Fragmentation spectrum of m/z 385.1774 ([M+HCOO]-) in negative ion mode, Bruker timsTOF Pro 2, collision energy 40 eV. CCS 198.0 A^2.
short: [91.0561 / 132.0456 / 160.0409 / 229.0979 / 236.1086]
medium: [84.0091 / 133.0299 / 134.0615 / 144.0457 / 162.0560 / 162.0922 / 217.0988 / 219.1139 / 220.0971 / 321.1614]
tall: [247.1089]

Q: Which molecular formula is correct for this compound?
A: C20H24N2O3
Q: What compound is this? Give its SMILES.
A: CCCNC(=O)c1cccc(C(=O)NCC(O)Cc2ccccc2)c1
